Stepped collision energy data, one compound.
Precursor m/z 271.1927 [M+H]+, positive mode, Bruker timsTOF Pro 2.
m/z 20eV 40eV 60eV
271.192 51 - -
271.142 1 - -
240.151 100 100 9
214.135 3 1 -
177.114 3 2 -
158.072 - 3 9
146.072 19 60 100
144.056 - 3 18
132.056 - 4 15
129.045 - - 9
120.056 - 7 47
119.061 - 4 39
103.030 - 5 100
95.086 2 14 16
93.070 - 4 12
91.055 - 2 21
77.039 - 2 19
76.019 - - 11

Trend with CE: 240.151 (C15H18N3+) dominant early, 146.072 (C8H8N3+) dominant late.
FRAGMENTS	240.151 C15H18N3+, 146.072 C8H8N3+, 144.056 C8H6N3+, 132.056 C7H6N3+, 120.056 C6H6N3+, 119.061 C7H7N2+, 103.030 C6H3N2+, 95.086 C7H11+
FORMULA	C16H22N4
SMILES	N1(c2ccc(C#N)cn2)CCN(C)C2(CCCCC2)C1
